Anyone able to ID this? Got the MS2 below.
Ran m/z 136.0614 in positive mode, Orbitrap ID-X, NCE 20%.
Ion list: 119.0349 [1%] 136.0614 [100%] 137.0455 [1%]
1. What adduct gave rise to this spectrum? [M+H]+
2. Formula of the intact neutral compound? C5H5N5
3. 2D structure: Nc1ncnc2nc[nH]c12
4. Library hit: adenine
5. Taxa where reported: Homo sapiens, Escherichia coli, Caenorhabditis elegans, among others
